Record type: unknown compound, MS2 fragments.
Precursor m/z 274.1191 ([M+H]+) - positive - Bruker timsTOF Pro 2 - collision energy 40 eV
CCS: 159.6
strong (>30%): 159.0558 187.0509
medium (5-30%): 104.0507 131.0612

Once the [M+H]+ adduct is accounted for, M = 274.1191 - 1.0073 = 273.1118 Da.
Mass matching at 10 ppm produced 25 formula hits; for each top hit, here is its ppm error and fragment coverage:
C7H21ClN5O2P -1.2 ppm, 96%
C14H15N3O3 +1.8 ppm, 100%
C8H16N7O2P +5.5 ppm, 100%
Tie-break: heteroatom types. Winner C14H15N3O3 (+1.8 ppm, RDBE 9); runner-up C8H16N7O2P needs more element kinds.
Explaining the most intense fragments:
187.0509 C10H7N2O2+, loss of morpholine (C4H9NO)
159.0558 C9H7N2O+, loss of C5H9NO2
131.0612 C8H7N2+, loss of C6H9NO3
Fragment-to-structure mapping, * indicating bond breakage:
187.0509 *C(=O)c1cnc2nc(C)ccc2c1O
159.0558 *c1cnc2nc(C)ccc2c1O
Structure: Cc1ccc2c(O)c(C(=O)N3CCOCC3)cnc2n1 (C14H15N3O3).
